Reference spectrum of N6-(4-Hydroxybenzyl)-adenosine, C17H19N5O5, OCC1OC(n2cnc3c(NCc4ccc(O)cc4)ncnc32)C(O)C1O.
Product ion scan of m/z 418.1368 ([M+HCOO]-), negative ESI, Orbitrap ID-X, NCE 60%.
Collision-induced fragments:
strong (>30%): 134.047 [C5H4N5-]
medium (5-30%): 44.998
weak (<5%): 240.088 266.089 [C10H12N5O4-]
